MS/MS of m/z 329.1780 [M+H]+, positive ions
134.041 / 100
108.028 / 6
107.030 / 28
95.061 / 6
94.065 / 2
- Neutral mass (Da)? 328.1699
- What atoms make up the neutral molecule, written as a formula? C18H21FN4O
- Identify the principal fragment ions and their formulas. 134.041 C8H5FN+, 107.030 C7H4F+, 95.061 C5H7N2+
- Groups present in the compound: methoxy; tertiary amine; nitrile; benzene ring; pyrrolidine; pyrazole; aryl fluoride
- Write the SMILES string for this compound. N1(Cc2ccc(F)c(C#N)c2)CC(COC)C(c2cnn(C)c2)C1
- Name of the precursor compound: 2-fluoro-5-{[(3S,4R)-3-(methoxymethyl)-4-(1-methyl-1H-pyrazol-4-yl)pyrrolidin-1-yl]methyl}benzonitrile
- Instrument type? Bruker timsTOF Pro 2
- Collision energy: 60 eV
- Collision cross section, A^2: 182.7
